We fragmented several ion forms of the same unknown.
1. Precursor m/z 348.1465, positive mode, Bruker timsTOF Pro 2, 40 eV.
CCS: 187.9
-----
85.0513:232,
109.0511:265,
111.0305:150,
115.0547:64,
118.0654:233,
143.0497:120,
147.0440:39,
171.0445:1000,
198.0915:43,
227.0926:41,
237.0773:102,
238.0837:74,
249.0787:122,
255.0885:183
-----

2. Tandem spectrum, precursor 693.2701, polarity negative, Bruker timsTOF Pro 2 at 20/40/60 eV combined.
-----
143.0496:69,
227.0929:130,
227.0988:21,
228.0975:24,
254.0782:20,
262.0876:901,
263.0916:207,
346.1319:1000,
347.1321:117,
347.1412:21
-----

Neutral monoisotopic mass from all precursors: 347.1392 from 348.1465 as [M+H]+; 347.1387 from 693.2701 as [2M-H]-.
Q: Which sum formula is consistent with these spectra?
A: C19H17N5O2
Q: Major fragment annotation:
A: from the [2M-H]- precursor, 346.1319 C19H16N5O2-; 262.0876 C17H12NO2-; 227.0929 C12H11N4O-; 143.0496 C10H7O-
Q: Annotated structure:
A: CC1=C(C(=O)Nc2ccccc2)C(c2cccc(O)c2)n2ncnc2N1
Q: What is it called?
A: 7-(3-hydroxyphenyl)-5-methyl-N-phenyl-4H,7H-[1,2,4]triazolo[1,5-a]pyrimidine-6-carboxamide
